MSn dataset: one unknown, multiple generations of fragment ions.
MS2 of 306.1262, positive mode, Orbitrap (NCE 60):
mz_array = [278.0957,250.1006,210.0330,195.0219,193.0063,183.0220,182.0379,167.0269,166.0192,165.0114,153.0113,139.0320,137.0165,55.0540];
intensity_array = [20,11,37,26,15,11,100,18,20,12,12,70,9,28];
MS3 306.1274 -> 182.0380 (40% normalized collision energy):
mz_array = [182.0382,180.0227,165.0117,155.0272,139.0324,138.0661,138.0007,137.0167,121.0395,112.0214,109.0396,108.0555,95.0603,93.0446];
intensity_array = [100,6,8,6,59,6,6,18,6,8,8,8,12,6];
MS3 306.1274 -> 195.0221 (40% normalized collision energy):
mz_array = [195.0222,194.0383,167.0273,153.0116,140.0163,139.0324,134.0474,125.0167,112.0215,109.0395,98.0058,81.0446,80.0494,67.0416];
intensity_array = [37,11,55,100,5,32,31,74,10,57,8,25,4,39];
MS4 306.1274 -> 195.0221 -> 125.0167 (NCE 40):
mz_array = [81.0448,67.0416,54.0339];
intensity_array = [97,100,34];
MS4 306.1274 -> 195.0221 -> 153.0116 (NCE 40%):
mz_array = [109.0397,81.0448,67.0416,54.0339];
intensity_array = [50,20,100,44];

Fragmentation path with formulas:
C15H20N3O2S+ -(C8H12O)-> C7H8N3OS+
C15H20N3O2S+ -(C7H13N)-> C8H7N2O2S+ -(C3H2O2)-> C5H5N2S+
C15H20N3O2S+ -(C7H13N)-> C8H7N2O2S+ -(C2H2O)-> C6H5N2OS+
ADDUCT	[M+H]+
FORMULA	C15H19N3O2S
SMILES	CCC1(CNC(=O)c2cnc3c(c2)NC(=O)CS3)CCC1
